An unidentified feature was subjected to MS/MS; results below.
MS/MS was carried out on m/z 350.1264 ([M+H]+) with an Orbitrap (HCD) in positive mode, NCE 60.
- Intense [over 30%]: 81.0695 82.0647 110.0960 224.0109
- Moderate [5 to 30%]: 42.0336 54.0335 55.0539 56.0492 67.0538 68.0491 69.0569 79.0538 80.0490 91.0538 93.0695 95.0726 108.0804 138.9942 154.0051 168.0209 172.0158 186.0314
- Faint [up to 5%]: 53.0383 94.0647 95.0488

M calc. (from [M+H]+): 350.1264 - 1.0073 = 349.1191 Da
formula_candidates=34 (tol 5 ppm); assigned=C17H20ClN3O3; error=-0.6 ppm; rdbe=9
What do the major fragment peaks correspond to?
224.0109 C10H7ClNO3+, loss of C7H14N2
110.0960 C7H12N+, loss of C10H9ClN2O3
93.0695 C7H9+, loss of C10H12ClN3O3
82.0647 C5H8N+, loss of C12H13ClN2O3
81.0695 C6H9+, loss of C11H12ClN3O3
79.0538 C6H7+, loss of C11H14ClN3O3
68.0491 C4H6N+, loss of C13H15ClN2O3
56.0492 C3H6N+, loss of C14H15ClN2O3
55.0539 C4H7+, loss of C13H14ClN3O3
Fragments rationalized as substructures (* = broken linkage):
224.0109 *C(=O)c1cc(Cl)cc2c1OCC(=O)N2C
110.0960 *C1CN2CCC1CC2
82.0647 *C1CCN(*)CC1
What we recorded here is Azasetron, with formula C17H20ClN3O3 and SMILES CN1C(=O)COc2c(C(=O)NC3CN4CCC3CC4)cc(Cl)cc21.
